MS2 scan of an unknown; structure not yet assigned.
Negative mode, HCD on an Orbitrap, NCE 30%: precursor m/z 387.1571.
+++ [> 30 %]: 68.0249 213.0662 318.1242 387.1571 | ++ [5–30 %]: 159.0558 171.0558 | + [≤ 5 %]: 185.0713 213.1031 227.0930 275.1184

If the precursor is [M-H]-, then M = 387.1571 + 1.0073 = 388.1644 Da.
formula_candidates=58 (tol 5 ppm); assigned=C21H20N6O2; error=-1.0 ppm; rdbe=15
Explained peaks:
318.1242 C19H16N3O2-, loss of C2H3N3
213.0662 C12H9N2O2-, loss of C9H10N4
171.0558 C10H7N2O-, loss of C11H12N4O
159.0558 C9H7N2O-, loss of C12H12N4O
68.0249 C2H2N3-, loss of C19H17N3O2
Each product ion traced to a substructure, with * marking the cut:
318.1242 *Cc1ccc(NC(=O)CCCc2nc(=O)c3ccccc3[nH]2)cc1
213.0662 *C(=O)CCCc1nc(=O)c2ccccc2[nH]1
171.0558 *CCc1nc(=O)c2ccccc2[nH]1
159.0558 *Cc1nc(=O)c2ccccc2[nH]1
Best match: O=C(CCCc1nc(=O)c2ccccc2[nH]1)Nc1ccc(Cn2cncn2)cc1 [C21H20N6O2]
